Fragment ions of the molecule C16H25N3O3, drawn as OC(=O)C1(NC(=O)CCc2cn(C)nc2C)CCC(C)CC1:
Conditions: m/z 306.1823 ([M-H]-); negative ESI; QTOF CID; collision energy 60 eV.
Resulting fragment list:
s, >30%:
156.1019
m, 5-30%:
80.0511,166.1228
w, <5%:
95.0611,149.0722,166.0963
Collision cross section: 177.5
